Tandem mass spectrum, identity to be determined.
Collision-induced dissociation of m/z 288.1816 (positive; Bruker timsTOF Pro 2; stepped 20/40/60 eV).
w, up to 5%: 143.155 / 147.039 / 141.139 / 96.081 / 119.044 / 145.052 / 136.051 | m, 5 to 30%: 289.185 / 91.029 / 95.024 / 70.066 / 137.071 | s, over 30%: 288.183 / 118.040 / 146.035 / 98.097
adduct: [M+H]+
formula: C15H21N5O
smiles: CCN1CCC(N(CC)C(=O)c2cncc3nc[nH]c23)C1
